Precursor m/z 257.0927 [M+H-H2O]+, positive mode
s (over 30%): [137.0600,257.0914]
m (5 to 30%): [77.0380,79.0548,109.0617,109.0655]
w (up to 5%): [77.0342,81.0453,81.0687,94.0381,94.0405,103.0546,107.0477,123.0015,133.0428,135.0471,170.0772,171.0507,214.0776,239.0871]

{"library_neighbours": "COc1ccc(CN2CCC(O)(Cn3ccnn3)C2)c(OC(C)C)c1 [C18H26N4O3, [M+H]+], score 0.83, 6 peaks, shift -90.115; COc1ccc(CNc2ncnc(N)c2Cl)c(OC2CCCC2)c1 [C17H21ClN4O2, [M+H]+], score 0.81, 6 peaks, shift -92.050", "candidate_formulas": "C9H17F3N2O2S (-1.1 ppm), C11H15FN2O5 (-1.9 ppm), C14H14N2O4 (+2.3 ppm), C12H19FN2S2 (-5.0 ppm), C15H15FN2S (+7.3 ppm); 34 CHNOPSFCl formulas within 10 ppm", "formula": "C14H14N2O4", "fragments": "137.0600 C8H9O2+; 109.0655 C7H9O+; 79.0548 C6H7+", "diagnostic_ions": "77.0380 = phenyl", "rdbe": "9", "groups": "amide; methoxy; benzene ring; pyridine", "smiles": "COc1cccc(OCC(=O)Nc2cccnc2O)c1", "instrument": "Bruker timsTOF Pro 2", "collision_energy": "stepped 20/40/60 eV", "ccs": "154.5"}
